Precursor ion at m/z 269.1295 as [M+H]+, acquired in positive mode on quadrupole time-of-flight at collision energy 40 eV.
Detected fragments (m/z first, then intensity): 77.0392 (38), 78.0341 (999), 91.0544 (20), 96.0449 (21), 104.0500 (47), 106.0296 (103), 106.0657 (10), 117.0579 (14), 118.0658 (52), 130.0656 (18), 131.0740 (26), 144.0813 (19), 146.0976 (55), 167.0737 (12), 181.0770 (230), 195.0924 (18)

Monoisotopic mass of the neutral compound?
268.1212
Peak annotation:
181.0770 C12H9N2+; 146.0976 C10H12N+; 118.0658 C8H8N+; 106.0296 C6H4NO+; 78.0341 C5H4N+
Interpret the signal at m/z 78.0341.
C5H4N+
Elemental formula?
C16H16N2O2
Proposed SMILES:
O=C(c1ccccn1)N(c1ccccc1)C1CCOC1
